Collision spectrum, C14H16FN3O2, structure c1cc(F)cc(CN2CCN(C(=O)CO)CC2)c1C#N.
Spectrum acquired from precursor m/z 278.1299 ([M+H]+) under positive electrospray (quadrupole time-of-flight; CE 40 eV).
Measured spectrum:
ProductMz	Height	Annotation
134.0406	100	C8H5FN+
85.0768	34	C4H9N2+
177.0828	31	C10H10FN2+
220.1247	16	C12H15FN3+
128.0713	12	C6H10NO2+
84.0691	10	C4H8N2+
136.0562	10	C8H7FN+
107.0297	9	C7H4F+
CCS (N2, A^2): 163.8
